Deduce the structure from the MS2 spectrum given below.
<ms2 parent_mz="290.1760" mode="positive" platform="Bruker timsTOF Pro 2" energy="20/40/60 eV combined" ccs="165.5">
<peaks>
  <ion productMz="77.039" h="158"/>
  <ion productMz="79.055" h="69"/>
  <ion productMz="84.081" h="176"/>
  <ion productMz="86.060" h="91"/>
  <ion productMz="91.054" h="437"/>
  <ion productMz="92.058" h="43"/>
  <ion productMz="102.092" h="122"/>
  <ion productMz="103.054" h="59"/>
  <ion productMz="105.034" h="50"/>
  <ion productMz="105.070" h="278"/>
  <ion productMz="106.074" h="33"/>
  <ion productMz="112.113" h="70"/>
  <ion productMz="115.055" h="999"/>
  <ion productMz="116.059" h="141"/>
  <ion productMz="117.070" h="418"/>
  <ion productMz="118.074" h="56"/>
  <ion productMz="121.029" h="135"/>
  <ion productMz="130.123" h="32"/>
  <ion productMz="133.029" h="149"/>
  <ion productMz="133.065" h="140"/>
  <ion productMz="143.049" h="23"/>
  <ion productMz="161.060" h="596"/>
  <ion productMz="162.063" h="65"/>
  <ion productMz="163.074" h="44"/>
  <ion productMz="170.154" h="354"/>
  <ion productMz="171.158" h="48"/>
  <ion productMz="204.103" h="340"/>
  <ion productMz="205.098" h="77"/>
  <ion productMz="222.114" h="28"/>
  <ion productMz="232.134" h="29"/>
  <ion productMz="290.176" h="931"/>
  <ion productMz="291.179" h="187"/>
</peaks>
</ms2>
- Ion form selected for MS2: [M+H]+
- What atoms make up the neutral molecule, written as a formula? C17H23NO3
- SMILES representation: CC1N(C(=O)c2ccccc2OC2CC2)CCOC1(C)C
